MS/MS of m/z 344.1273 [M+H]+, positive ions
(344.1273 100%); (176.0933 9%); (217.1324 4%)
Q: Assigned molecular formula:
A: C17H18ClN5O
Q: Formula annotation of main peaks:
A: 176.0933 C8H10N5+
Q: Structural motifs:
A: benzene ring, pyrrolidine, pyrimidine, aryl chloride
Q: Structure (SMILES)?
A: CCc1cc(N2CCC(Oc3ccc(Cl)cc3)C2)n2ncnc2n1
Q: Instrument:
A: Orbitrap ID-X
Q: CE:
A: NCE 20%
